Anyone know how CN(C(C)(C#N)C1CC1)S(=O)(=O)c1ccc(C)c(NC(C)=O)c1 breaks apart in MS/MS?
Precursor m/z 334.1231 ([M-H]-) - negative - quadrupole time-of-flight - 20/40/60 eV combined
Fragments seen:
147.0687 (100.0) 334.1228 (85.2) 307.1120 (84.2) 105.0577 (8.5) 211.0309 (6.1) 132.0451 (4.6) 193.0202 (3.7) 212.0381 (3.6)
Ion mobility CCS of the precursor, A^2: 185.3
